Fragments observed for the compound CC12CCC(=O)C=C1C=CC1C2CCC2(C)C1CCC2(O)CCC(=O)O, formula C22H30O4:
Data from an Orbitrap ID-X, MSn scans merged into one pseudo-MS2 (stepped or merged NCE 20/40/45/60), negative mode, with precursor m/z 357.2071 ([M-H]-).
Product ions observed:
357.206|100 [C22H29O4-] 71.050|48 [C4H7O-] 313.216|37 [C21H29O2-] 145.065|19 [C10H9O-] 229.159|11 [C16H21O-] 339.195|11 [C22H27O3-] 157.065|7 [C11H9O-] 173.097|6 [C12H13O-] 241.159|3 [C17H21O-] 158.073|3 [C11H10O-]
